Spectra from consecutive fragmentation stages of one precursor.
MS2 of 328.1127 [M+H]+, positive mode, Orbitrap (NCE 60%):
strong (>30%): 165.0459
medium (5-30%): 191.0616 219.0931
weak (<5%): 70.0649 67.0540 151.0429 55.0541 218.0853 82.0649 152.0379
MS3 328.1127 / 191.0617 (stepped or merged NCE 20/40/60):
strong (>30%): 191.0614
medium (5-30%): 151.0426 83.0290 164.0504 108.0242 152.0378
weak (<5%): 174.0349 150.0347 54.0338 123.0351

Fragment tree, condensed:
C14H19FN3O3S+, minus C4H11NO2S gives C10H8FN2O+
{"formula": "C14H18FN3O3S", "smiles": "n1c(N2CCC(N(C)S(C)(=O)=O)CC2)oc2cc(F)ccc12"}
